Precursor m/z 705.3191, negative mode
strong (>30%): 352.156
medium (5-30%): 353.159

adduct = [2M-H]-
formula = C21H23NO4
fragments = 352.156 C21H22NO4-
instrument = Bruker timsTOF Pro 2
collision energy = 20 eV
ccs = 260.4
